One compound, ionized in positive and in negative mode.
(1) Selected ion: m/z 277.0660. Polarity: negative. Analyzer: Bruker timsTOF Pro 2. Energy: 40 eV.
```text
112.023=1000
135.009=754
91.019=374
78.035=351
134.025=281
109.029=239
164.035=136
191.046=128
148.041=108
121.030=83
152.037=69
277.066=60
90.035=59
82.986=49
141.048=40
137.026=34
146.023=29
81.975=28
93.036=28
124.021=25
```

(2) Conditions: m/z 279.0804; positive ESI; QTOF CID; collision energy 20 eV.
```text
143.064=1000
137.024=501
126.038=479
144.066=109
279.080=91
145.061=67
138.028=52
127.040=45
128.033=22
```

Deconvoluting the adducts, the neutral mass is 278.0733 from 277.0660 as [M-H]-; 278.0731 from 279.0804 as [M+H]+.
1. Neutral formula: C13H14N2O3S
2. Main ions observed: from the [M+H]+ precursor, 143.064 C6H11N2S+; 137.024 C7H5O3+; 126.038 C6H8NS+
3. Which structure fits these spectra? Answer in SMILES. CCc1cnc(CNC(=O)c2ccc(O)cc2O)s1
